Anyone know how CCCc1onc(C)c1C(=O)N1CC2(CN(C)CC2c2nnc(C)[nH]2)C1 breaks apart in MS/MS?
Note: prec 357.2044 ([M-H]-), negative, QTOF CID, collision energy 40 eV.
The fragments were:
strong (>30%): 124.076 [C7H10NO-] 95.037 167.084 [C8H11N2O2-]
medium (5-30%): 175.099 [C9H11N4-] 108.055 [C5H6N3-] 328.164 [C16H20N6O2-] 83.049 81.033 [C5H5O-] 163.098 [C8H11N4-] 161.083 [C8H9N4-] 122.075 327.153 206.141 [C10H16N5-] 135.079 109.054 106.065 [C7H8N-]
